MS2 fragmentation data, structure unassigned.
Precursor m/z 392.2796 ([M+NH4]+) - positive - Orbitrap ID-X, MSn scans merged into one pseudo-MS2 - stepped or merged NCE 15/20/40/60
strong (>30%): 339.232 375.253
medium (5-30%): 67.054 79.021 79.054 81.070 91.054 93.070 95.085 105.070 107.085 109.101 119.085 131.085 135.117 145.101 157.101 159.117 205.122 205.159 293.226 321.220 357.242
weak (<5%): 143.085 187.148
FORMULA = C23H34O4
SMILES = CC12CCC(O)CC1CCC1C2CCC2(C)C(C3=CC(=O)OC3)CCC12O
NAME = Uzarigenin
